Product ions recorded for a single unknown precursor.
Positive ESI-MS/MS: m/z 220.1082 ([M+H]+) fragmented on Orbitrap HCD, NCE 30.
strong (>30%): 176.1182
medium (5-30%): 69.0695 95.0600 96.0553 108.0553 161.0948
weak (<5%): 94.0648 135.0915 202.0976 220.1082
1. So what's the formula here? C11H13N3O2
2. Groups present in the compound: carboxylic acid, pyrazole
3. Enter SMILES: Cc1cc(C(=O)O)c(C)n1-c1cnn(C)c1
